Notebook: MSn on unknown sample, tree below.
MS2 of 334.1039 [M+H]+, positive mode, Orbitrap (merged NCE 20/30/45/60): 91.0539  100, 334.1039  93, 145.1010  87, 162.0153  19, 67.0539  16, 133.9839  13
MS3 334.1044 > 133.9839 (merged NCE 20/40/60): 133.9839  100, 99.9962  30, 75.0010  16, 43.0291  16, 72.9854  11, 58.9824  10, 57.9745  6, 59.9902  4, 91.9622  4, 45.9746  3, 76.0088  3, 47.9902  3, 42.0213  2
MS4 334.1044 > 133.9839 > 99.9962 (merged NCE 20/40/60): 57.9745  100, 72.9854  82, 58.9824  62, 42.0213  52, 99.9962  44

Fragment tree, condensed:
C16H20N3OS2+ -(C14H16O)-> C2H4N3S2+ -(H2S)-> C2H2N3S+
What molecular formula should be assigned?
C16H19N3OS2
Give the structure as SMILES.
CCSc1nnc(NC(=O)C2(c3ccccc3)CCCC2)s1
